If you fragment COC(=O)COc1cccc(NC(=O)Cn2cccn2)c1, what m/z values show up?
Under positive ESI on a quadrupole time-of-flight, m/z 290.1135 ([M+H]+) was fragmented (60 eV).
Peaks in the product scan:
mz[81.045]=1.00 = C4H5N2+|mz[77.039]=0.20 = C6H5+|mz[93.058]=0.19 = C6H7N+|mz[104.050]=0.19 = C7H6N+|mz[106.066]=0.12 = C7H8N+|mz[79.055]=0.08 = C6H7+|mz[78.035]=0.05 = C5H4N+|mz[92.050]=0.05 = C6H6N+|mz[134.060]=0.04 = C8H8NO+|mz[120.045]=0.04 = C7H6NO+|mz[121.053]=0.03 = C7H7NO+|mz[122.061]=0.03 = C7H8NO+.
CCS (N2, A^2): 162.2
